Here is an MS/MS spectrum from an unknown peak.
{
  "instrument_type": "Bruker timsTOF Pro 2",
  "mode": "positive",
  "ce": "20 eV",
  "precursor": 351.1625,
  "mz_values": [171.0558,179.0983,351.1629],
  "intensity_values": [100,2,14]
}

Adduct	[M+H]+
Formula	C20H19FN4O
Smiles	O=C(c1cnn(-c2ccccc2)c1)N1CCN(c2ccccc2F)CC1
